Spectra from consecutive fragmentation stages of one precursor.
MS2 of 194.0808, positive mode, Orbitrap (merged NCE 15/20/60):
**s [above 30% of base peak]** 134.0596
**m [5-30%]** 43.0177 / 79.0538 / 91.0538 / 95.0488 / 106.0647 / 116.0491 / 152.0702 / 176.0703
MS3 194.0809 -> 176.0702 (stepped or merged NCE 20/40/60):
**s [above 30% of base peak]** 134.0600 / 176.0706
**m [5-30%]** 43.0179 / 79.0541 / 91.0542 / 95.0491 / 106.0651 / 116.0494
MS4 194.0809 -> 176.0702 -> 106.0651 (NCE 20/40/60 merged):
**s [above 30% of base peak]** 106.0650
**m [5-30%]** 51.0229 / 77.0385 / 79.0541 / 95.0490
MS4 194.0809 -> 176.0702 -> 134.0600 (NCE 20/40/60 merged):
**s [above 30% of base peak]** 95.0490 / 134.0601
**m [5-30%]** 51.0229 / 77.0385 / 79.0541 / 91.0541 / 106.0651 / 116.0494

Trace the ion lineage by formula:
C10H12NO3+ -(H2O)-> C10H10NO2+ -(C3H2O2)-> C7H8N+
C10H12NO3+ -(H2O)-> C10H10NO2+ -(C2H2O)-> C8H8NO+
ADDUCT	[M+H]+
FORMULA	C10H11NO3
SMILES	CC(=O)N(C)c1ccccc1C(=O)O
